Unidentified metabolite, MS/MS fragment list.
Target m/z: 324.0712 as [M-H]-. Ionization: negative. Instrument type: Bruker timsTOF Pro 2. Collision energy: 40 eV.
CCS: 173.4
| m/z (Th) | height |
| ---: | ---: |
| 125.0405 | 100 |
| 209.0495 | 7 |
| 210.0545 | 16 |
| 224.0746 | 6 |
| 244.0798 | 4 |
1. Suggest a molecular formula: C15H16FNO4S
2. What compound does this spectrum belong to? 2-fluoro-4-methoxy-N-(2-methoxy-5-methylphenyl)benzene-1-sulfonamide
3. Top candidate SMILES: COc1ccc(S(=O)(=O)Nc2cc(C)ccc2OC)c(F)c1
